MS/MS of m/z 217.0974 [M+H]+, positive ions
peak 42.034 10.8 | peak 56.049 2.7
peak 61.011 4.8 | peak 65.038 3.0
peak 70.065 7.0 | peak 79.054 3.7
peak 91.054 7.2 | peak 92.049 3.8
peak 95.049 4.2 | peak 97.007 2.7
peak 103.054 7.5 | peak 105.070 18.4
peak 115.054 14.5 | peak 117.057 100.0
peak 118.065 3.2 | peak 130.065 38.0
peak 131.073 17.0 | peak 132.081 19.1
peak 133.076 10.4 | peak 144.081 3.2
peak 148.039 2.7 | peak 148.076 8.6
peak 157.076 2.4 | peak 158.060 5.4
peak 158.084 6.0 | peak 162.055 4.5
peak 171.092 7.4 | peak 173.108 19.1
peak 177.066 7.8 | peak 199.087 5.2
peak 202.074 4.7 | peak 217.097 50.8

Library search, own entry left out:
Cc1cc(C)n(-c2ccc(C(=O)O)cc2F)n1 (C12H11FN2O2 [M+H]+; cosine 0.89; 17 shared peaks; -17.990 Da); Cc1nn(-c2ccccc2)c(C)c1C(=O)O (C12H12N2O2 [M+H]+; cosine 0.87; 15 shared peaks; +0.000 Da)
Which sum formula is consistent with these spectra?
C12H12N2O2
For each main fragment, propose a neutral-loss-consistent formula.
202.074 C11H10N2O2+; 199.087 C12H11N2O+; 173.108 C11H13N2+; 171.092 C11H11N2+; 158.084 C10H10N2+
What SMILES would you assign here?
Cc1cc(C)n(-c2ccc(C(=O)O)cc2)n1
Compound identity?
4-(3,5-dimethyl-1H-pyrazol-1-yl)benzoic acid
Instrument:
Orbitrap ID-X
Which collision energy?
NCE 45%
